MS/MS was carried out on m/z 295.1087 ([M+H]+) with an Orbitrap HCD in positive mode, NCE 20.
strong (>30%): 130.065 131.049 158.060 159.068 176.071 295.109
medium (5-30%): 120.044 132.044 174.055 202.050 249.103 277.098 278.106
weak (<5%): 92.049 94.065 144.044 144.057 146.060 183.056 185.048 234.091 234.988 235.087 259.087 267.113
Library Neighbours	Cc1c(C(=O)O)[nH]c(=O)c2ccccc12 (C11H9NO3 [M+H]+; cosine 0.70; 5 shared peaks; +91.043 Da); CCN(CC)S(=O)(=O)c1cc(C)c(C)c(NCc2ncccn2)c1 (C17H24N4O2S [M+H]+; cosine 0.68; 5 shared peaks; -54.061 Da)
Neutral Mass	294.1004
Formula	C17H14N2O3
Fragments	176.071 C10H10NO2+; 159.068 C10H9NO+; 158.060 C10H8NO+
Class	1-benzopyrans
Smiles	O=C(Nc1ccccc1)C12CC1C(=NO)c1ccccc1O2
Name	PHCCC
